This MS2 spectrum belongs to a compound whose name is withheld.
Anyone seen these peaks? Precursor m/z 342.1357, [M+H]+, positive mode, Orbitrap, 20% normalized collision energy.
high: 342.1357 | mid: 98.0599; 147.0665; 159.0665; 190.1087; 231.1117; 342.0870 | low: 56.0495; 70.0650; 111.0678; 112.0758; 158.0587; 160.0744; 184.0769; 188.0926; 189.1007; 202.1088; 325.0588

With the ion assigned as [M+H]+, the free molecule has mass 342.1357 - 1.0073 = 341.1284.
Taking C17H16FN5O2 from the 28 candidates at 5 ppm (-1.1 ppm error, RDBE 12).
Formulas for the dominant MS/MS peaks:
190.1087 C9H12N5+, loss of C8H5FO2
159.0665 C8H7N4+, loss of C9H10FNO2
158.0587 C8H6N4+, loss of C9H11FNO2
147.0665 C7H7N4+, loss of C10H10FNO2
98.0599 C5H8NO+, loss of C12H9FN4O
70.0650 C4H8N+, loss of C13H9FN4O2
Possible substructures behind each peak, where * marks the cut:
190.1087 *N(C)C1CN(c2nccnc2C#N)C1
159.0665 *C1CN(c2nccnc2C#N)C1
158.0587 *C1CN(c2nccnc2C#N)C1
147.0665 *CN(C*)c1nccnc1C#N
Best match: N-[1-(3-Cyanopyrazin-2-yl)azetidin-3-yl]-2-(4-fluorophenoxy)-N-methylacetamide (C17H16FN5O2), SMILES CN(C(=O)COc1ccc(F)cc1)C1CN(c2nccnc2C#N)C1
